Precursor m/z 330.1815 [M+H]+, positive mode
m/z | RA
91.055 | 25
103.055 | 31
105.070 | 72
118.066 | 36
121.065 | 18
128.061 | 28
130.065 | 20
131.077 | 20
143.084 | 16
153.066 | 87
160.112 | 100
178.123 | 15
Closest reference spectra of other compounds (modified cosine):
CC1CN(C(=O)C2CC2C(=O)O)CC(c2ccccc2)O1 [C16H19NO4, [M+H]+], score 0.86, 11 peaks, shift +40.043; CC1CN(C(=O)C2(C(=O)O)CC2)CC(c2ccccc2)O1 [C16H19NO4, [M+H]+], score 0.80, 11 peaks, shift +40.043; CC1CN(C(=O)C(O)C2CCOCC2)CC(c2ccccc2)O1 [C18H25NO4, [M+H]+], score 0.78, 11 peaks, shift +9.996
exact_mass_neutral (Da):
329.1739
Formula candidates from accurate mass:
C10H25ClFN7O2 (0.0 ppm), C18H23N3O3 (+0.9 ppm), C12H24N7O2P (+4.0 ppm); 35 CHNOPSFCl formulas within 10 ppm
Determine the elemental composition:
C18H23N3O3
What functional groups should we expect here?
urea; benzene ring; morpholine
Molecular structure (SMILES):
CC1CN(C(=O)Nc2cc(C(C)C)on2)CC(c2ccccc2)O1
Instrument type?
Bruker timsTOF Pro 2
Which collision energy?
40 eV
Collision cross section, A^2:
186.9
